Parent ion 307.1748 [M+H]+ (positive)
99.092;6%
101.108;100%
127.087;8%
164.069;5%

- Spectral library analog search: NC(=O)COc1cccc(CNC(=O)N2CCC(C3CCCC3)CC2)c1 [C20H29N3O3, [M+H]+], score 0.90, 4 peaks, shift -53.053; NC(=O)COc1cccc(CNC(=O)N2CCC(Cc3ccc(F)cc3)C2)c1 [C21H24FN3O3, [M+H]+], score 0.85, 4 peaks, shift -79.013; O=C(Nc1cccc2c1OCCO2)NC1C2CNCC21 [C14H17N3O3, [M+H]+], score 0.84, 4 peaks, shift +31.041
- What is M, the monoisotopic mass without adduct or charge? 306.1667
- Provide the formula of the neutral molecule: C13H21F3N4O
- Annotate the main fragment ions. 164.069 C7H9F3N+, 127.087 C6H11N2O+, 101.108 C5H13N2+, 99.092 C5H11N2+
- What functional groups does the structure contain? secondary amine, tertiary amine, urea, piperidine, piperazine, pyrrolidine, trifluoromethyl
- Name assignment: rac-4-methyl-N-{[(1R,5S)-5-(trifluoromethyl)-3-azabicyclo[3.1.0]hexan-1-yl]methyl}piperazine-1-carboxamide
- Deduced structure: CN1CCN(C(=O)NCC23CNCC2(C(F)(F)F)C3)CC1
- Which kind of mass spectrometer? Bruker timsTOF Pro 2
- CE: 40 eV
- Collision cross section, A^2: 165.4
